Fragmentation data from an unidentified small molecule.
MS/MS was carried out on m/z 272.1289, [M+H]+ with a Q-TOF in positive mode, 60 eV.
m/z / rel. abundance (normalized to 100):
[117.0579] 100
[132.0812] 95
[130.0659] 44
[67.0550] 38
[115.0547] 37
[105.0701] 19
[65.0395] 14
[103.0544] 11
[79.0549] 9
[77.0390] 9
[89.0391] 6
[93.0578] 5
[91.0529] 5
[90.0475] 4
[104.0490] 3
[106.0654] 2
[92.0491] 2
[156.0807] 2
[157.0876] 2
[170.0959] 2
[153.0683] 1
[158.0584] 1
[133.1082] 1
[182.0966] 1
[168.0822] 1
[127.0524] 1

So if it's [M+H]+, the molecule itself is 272.1289 - 1.0073 = 271.1216 Da.
Within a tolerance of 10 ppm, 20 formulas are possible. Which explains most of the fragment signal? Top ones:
C9H17N7OS +0.3 ppm, 98%
C16H17NO3 +2.9 ppm, 98%
C14H14FN5 -6.3 ppm, 98%
C10H18N5O2P +6.7 ppm, 97%
C9H14FN7O2 +8.6 ppm, 98%
While C16H17NO3 and C14H14FN5 explain an equal share of the peaks, the assignment goes to C16H17NO3 (+2.9 ppm, RDBE 9).
With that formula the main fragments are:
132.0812 C9H10N+, loss of C7H8O3
130.0659 C9H8N+, loss of C7H10O3
117.0579 C8H7N+, loss of C8H11O3
115.0547 C9H7+, loss of C7H11NO3
67.0550 C5H7+, loss of C11H11NO3
Annotation: O=C(O)C1CCN(C(=O)C2CC=CC2)c2ccccc21, C16H17NO3
